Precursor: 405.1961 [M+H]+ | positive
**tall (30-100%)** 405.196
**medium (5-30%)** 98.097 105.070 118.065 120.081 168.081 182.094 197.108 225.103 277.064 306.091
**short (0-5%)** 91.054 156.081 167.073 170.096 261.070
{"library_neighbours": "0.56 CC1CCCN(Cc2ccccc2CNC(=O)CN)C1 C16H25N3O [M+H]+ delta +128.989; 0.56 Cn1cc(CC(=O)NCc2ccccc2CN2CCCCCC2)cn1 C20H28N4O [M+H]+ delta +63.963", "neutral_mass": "404.1882", "formula": "C20H28N4O3S", "diagnostic_ions": "91.054 = benzyl/tropylium", "smiles": "N1(Cc2cccc(CNS(=O)(=O)c3cc(C(N)=O)n(C)c3)c2)CCC(C)CC1", "name": "1-methyl-4-[({3-[(4-methylpiperidin-1-yl)methyl]phenyl}methyl)sulfamoyl]-1H-pyrrole-2-carboxamide", "instrument": "Bruker timsTOF Pro 2", "collision_energy": "20/40/60 eV combined", "ccs": "192.4"}
